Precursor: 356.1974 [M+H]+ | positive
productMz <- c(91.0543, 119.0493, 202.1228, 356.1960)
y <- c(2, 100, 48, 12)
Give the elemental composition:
C20H25N3O3
Fragment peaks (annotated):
202.1228 C13H16NO+, 119.0493 C8H7O+
Moieties:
amide, benzene ring, piperidine
Give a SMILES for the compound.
Cc1ccc(C(=O)N2CCCCC2c2nnc(C3CCOCC3)o2)cc1
MS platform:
Bruker timsTOF Pro 2
Which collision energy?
20 eV
CCS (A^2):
191.9
